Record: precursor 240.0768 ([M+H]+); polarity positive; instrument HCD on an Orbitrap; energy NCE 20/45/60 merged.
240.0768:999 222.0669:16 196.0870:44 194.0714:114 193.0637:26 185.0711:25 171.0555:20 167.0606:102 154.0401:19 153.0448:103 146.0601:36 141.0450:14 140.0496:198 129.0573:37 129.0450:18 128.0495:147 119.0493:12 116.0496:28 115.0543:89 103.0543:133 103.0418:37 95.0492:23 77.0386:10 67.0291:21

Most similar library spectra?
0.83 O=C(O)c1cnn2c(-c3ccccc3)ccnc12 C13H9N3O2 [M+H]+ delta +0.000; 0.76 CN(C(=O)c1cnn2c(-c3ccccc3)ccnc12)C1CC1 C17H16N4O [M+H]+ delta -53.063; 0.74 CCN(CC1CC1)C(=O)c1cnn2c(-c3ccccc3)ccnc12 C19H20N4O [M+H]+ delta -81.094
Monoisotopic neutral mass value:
239.0695
What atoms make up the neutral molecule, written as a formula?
C13H9N3O2
Proposed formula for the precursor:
C13H10N3O2+
Determine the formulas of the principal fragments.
196.0870 C12H10N3+; 194.0714 C12H8N3+
Which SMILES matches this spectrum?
O=C(O)c1cc2nccc(-c3ccccc3)n2n1
Putative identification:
7-phenylpyrazolo[1,5-a]pyrimidine-2-carboxylic acid
